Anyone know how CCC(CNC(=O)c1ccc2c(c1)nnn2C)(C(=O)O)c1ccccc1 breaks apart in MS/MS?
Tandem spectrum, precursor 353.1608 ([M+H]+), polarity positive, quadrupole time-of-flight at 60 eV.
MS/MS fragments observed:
{"ms2": [[77.039, 158], [78.035, 79], [91.018, 57], [91.055, 110], [104.050, 999], [105.034, 60], [117.021, 304], [132.045, 621], [133.064, 687], [160.051, 115], [178.062, 34], [189.078, 35]]}
CCS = 183.7
